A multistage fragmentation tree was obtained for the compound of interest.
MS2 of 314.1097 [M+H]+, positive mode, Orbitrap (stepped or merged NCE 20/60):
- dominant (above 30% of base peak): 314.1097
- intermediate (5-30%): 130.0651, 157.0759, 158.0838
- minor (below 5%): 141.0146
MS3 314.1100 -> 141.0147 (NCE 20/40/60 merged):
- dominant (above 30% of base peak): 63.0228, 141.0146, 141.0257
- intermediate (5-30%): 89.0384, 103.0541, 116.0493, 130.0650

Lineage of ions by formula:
C17H14F2N3O+ -(C10H11N3)-> C7H3F2O+
Q: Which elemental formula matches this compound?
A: C17H13F2N3O
Q: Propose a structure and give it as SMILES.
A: O=C(NCc1ccc(-n2ccnc2)cc1)c1ccc(F)c(F)c1
Q: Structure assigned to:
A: 3,4-DIFLUORO-N-{[4-(1H-IMIDAZOL-1-YL)PHENYL]METHYL}BENZAMIDE
